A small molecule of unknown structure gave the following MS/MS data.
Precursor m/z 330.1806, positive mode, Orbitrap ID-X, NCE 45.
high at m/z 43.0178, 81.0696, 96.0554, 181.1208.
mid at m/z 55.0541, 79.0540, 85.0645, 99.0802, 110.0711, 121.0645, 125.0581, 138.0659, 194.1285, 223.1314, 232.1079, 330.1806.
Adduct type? [M+H]+. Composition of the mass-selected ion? C18H24N3O3+. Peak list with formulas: 223.1314 C11H17N3O2+, 181.1208 C9H15N3O+, 121.0645 C8H9O+, 99.0802 C6H11O+, 96.0554 C4H6N3+, 81.0696 C6H9+, 79.0540 C6H7+, 43.0178 C2H3O+. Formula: C18H23N3O3. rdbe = 9. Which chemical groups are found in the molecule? amide; benzene ring; pyrazole. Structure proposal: Cc1ccccc1OCC(=O)Nc1cnn(CC2CCCCO2)c1.
